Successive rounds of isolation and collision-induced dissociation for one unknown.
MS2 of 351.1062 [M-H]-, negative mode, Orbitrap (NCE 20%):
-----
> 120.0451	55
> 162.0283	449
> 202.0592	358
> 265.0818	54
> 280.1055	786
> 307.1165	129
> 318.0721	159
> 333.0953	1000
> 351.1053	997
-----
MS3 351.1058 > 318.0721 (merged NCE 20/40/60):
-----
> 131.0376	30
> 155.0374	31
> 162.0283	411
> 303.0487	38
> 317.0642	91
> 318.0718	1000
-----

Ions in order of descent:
C16H14F3N4O2- -(CH5O)-> C15H9F3N4O-
formula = C16H15F3N4O2
smiles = CC1(C)c2cccc(C(=O)NO)c2CN1c1cnc(C(F)(F)F)cn1
